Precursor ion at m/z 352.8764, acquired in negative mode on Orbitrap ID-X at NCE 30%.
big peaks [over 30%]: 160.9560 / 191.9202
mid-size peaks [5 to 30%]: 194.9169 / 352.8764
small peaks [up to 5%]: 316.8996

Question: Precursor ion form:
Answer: [M-H]-
Question: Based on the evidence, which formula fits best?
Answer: C12H6Cl4O2S
Question: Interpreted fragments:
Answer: 316.8996 C12H4Cl3O2S-; 191.9202 C6H2Cl2OS-; 160.9560 C6H3Cl2O-
Question: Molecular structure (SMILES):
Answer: c1(Cl)cc(Cl)cc(Sc2cc(Cl)cc(Cl)c2O)c1O
Question: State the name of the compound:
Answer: bithionol
